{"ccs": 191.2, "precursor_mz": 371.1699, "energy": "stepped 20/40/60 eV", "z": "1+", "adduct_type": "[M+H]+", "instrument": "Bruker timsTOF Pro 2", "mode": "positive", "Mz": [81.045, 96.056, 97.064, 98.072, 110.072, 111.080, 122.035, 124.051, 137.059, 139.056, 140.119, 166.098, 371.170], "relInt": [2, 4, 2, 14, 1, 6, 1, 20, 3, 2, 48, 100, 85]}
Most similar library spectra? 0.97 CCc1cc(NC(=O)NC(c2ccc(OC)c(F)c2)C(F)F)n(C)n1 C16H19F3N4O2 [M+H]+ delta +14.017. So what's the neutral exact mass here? 370.1617. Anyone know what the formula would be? C17H21F3N4O2. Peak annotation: 166.098 C8H12N3O+, 140.119 C7H14N3+, 98.072 C4H8N3+, 96.056 C4H6N3+. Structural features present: methoxy, urea, benzene ring, pyrazole, aryl fluoride. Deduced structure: CCCc1cc(NC(=O)NC(c2ccc(OC)c(F)c2)C(F)F)n(C)n1.
